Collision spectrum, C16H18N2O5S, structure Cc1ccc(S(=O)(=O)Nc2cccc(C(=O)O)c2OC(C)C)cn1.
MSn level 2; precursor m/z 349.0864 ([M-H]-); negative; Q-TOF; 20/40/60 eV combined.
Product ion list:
349.0866;60[C16H17N2O5S-] 307.0394;40[C13H11N2O5S-] 306.0317;100[C13H10N2O5S-] 262.0427;28[C12H10N2O3S-] 198.0799;9 197.0724;23
156.0126;98[C6H6NO2S-] 92.0511;45[C6H6N-]
